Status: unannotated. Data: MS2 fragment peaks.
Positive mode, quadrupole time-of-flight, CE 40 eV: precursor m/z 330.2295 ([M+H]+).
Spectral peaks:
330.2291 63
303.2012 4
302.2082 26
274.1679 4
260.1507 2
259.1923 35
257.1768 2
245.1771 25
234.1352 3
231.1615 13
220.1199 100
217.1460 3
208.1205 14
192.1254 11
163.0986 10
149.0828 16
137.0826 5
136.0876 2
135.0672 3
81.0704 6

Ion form [M+H]+; neutral M computed as 330.2295 - 1.0073 = 329.2222.
Only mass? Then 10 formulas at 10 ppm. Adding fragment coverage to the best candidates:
C18H27N5O +2.0 ppm, 99%
C16H32N3O2P -3.0 ppm, 90%
C17H32ClN3O -3.5 ppm, 89%
C17H31NO5 +6.1 ppm, 89%
Note: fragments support C18H27N5O best. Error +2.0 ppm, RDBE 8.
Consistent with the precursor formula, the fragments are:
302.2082 C17H26N4O+, loss of CH2N
259.1923 C15H23N4+, loss of C3H5NO
245.1771 C14H21N4+, loss of C4H7NO
231.1615 C13H19N4+, loss of C5H9NO
220.1199 C10H14N5O+, loss of C8H14
208.1205 C9H14N5O+, loss of C9H14
149.0828 C7H9N4+, loss of C11H19NO
Fragment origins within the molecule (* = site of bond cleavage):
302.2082 *CCN(CC(*)=O)c1cc(N2CCC(C)C3(CCC3)C2)ncn1
231.1615 *N(*)c1cc(N2CCC(C)C3(CCC3)C2)ncn1
208.1205 *N(*)c1cc(N2CCN(C)C(=O)C2)ncn1
These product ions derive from CC1CCN(c2cc(N3CCN(C)C(=O)C3)ncn2)CC12CCC2, molecular formula C18H27N5O.
